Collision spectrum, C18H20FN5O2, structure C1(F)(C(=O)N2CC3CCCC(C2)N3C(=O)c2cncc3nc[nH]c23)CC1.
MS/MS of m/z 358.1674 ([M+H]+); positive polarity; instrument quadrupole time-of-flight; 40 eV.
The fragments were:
mz,intensity,formula
118.0409,173,
146.0357,999,
164.0463,22,
213.1410,110,C11H18FN2O+
358.1676,184,C18H21FN5O2+
CCS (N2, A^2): 183.4
